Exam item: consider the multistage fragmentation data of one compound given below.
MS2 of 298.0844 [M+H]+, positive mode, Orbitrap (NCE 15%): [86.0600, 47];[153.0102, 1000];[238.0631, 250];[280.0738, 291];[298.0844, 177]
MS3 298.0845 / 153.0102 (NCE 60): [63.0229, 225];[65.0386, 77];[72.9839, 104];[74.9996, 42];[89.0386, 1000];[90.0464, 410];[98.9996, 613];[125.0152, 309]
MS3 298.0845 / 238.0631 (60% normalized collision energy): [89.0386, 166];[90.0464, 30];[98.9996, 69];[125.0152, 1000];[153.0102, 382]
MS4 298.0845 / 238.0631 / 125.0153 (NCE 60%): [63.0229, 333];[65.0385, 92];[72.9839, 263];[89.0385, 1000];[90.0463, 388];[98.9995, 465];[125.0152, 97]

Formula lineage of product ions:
C14H17ClNO4+, minus C6H11NO3 gives C8H6ClO+
C14H17ClNO4+, minus C2H4O2 gives C12H13ClNO2+, minus C5H7NO2 gives C7H6Cl+
What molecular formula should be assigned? C14H16ClNO4. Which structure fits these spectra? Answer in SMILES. Cc1cccc(C(=O)N2CCOCC2CC(=O)O)c1Cl.
